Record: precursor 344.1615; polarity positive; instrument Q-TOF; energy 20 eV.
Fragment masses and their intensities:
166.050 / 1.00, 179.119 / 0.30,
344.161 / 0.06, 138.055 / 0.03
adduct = [M+H]+
neutral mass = 343.1532
formula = C18H21N3O4
fragments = 179.119 C10H15N2O+; 166.050 C8H8NO3+
groups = amide, pyridine
smiles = Cc1cc(O)cc(=O)n1CC(=O)N(C)C1CCOC1c1cccnc1
